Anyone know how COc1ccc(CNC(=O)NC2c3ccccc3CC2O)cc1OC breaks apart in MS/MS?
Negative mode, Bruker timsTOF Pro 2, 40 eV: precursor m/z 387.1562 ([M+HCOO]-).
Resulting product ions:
Abundant: 130.0660 [C9H8N-]
Less abundant: 148.0770 [C9H10NO-],323.1411 [C19H19N2O3-]
Low abundance: 148.0873,174.0556 [C10H8NO2-]
CCS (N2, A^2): 194.4
